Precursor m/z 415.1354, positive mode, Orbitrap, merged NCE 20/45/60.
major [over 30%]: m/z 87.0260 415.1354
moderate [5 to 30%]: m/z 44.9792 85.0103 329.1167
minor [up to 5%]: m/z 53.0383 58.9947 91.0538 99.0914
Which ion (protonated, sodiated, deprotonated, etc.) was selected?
[M+H]+
So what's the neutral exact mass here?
414.1283
MolecularFormula:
C18H26N2O5S2
Write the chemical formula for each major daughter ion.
329.1167 C14H21N2O5S+; 91.0538 C7H7+; 87.0260 C4H7S+; 85.0103 C4H5S+; 44.9792 CHS+
Canonical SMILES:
O=S(=O)(c1cc(C(=O)OC)ccc1OC)N1CCCN(C2CCSC2)CC1
